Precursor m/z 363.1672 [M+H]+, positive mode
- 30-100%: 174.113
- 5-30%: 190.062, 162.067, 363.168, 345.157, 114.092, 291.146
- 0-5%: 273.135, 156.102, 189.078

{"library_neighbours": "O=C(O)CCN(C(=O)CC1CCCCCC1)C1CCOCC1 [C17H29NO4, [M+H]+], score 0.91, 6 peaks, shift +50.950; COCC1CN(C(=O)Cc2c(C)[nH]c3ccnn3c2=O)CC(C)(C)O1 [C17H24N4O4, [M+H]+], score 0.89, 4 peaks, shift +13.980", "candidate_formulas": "C17H22N4O5 (+2.5 ppm), C17H22F4N2O2 (-5.0 ppm), C12H28FN2O7P (-5.2 ppm), C18H29ClFO2P (+5.9 ppm), C13H23F5N4S (+9.8 ppm); 76 CHNOPSFCl formulas within 10 ppm", "formula": "C17H22N4O5", "fragments": "345.157 C17H21N4O4+, 190.062 C9H8N3O2+, 174.113 C8H16NO3+, 162.067 C8H8N3O+, 114.092 C6H12NO+", "smiles": "Cc1[nH]c2ccnn2c(=O)c1CC(=O)N(CCC(=O)O)CC1CCCO1", "instrument": "Bruker timsTOF Pro 2", "collision_energy": "20 eV", "ccs": "180.8"}
